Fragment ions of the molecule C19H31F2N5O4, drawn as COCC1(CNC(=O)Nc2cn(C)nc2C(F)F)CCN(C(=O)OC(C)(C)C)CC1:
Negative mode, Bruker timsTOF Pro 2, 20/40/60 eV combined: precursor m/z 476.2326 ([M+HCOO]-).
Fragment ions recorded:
strong (>30%): 126.0474 [C5H5FN3-] 430.2278 [C19H30F2N5O4-]
medium (5-30%): 146.0539 [C5H6F2N3-]
CCS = 222.7
